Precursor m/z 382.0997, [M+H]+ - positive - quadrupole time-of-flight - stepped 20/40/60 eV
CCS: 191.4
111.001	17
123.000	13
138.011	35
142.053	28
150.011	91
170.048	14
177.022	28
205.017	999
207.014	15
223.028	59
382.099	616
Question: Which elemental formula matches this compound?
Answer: C17H20ClN3O3S
Question: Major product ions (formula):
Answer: 205.017 C10H6ClN2O+
Question: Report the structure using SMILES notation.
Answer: c1(-n2cnc(C(=O)N3CCC(CS(C)(=O)=O)CC3)c2)cccc(Cl)c1
